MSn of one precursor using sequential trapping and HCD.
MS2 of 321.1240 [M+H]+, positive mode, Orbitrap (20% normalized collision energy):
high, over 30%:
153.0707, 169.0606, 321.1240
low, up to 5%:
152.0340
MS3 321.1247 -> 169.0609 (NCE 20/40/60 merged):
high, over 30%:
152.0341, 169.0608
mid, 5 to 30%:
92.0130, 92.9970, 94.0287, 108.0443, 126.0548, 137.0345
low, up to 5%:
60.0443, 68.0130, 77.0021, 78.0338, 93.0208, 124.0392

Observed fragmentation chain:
C16H18FN2O4+ -(C9H9FO)-> C7H9N2O3+
State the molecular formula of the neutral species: C16H17FN2O4. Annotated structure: COc1ccc(C(C)NC(=O)c2c[nH]c(=O)cc2OC)cc1F.
